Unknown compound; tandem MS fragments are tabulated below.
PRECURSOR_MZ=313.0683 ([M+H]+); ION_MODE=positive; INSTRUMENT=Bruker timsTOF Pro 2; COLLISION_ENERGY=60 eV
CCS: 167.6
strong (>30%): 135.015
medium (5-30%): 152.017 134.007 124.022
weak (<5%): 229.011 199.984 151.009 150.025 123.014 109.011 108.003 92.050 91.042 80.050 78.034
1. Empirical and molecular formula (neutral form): C13H16N2O3S2
2. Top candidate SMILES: c1nc2ccsc2cc1S(=O)(=O)N(C)C1(CO)CCC1
